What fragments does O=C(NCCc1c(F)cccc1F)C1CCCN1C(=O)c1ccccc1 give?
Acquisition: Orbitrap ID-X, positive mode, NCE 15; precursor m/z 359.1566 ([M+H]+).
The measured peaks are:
mz,intensity
105.034,5
174.091,67
202.086,100
